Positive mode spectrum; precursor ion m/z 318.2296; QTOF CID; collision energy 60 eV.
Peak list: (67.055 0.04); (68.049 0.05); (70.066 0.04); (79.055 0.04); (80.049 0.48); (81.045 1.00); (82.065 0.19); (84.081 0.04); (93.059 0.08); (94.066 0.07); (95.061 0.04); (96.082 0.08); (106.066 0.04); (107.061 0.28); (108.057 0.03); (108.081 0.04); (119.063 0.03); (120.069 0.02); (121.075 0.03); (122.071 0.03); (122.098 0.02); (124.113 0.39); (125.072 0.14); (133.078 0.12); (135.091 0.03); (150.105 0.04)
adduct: [M+H]+
neutral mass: 317.2216
formula: C17H27N5O
smiles: C=CCN1CCC(NC(=O)N2CCCCC2c2cn[nH]c2)CC1
